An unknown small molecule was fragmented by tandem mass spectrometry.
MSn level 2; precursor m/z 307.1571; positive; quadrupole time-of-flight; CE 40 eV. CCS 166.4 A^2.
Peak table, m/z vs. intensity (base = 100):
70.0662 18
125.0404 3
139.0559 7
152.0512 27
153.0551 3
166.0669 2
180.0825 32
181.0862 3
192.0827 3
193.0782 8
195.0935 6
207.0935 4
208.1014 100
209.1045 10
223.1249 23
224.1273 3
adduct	[M+H]+
formula	C15H19FN4O2
smiles	COc1cc(F)ccc1N1CCN(Cc2nnc(C)o2)CC1
